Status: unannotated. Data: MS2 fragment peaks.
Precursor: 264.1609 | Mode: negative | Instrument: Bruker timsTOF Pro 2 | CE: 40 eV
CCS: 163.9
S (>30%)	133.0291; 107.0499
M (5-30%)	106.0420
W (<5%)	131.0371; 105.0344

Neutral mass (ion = [M-H]-): 264.1609 + 1.0073 = 265.1682 Da.
Considering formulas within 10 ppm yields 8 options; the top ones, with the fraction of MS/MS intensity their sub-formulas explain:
C15H23NO3 +1.4 ppm, 100%
C10H24ClN5O +4.7 ppm, 35%
C9H24N5O2P +5.3 ppm, 6%
C8H20FN7O2 +7.3 ppm, 6%
C13H20FN5 -7.9 ppm, 0%
Scoring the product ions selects C15H23NO3 (mass error +1.4 ppm, RDBE 5).
Peak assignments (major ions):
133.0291 C8H5O2-, loss of C7H17NO
131.0371 C8H5NO-, loss of C7H17O2
107.0499 C7H7O-, loss of C8H15NO2
106.0420 C7H6O-, loss of C8H16NO2
These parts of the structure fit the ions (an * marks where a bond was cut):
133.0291 *C(=O)Cc1ccccc1O
131.0371 *NC(=O)Cc1ccccc1*
107.0499 *Cc1ccccc1O
106.0420 *Cc1ccccc1O
Match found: C15H23NO3 / CC(C)(C)CC(CO)NC(=O)Cc1ccccc1O
